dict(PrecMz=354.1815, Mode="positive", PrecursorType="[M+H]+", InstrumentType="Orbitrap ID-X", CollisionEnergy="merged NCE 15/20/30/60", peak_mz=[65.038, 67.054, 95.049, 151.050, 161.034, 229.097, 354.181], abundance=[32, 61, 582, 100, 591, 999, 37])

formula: C20H23N3O3
smiles: N(C)(Cc1occc1C)C(=O)c1ccc2c(c1)[nH]c(=O)n2C1CCCC1
